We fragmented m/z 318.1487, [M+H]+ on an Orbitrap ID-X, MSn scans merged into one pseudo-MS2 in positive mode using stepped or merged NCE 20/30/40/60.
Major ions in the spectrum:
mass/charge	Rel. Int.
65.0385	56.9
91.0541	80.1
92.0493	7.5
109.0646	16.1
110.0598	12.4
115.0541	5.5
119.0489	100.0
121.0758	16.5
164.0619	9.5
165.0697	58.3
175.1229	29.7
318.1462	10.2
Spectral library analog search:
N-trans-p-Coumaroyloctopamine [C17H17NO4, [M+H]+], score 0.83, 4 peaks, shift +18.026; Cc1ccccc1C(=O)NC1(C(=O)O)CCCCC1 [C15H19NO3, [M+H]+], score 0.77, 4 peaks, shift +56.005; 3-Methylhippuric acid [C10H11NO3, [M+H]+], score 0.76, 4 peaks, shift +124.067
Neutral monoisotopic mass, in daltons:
317.1416
Candidate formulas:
C21H19NO2 (-0.5 ppm), C14H19N7S (-2.7 ppm), C16H19F4NO (+3.6 ppm), C10H21F2N3O6 (+5.0 ppm); 22 CHNOPSFCl formulas within 5 ppm
Which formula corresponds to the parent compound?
C21H19NO2
Assigned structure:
Cc1ccc(C(=O)Nc2cccc(C(O)c3ccccc3)c2)cc1
Common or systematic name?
N-{3-[hydroxy(phenyl)methyl]phenyl}-4-methylbenzamide
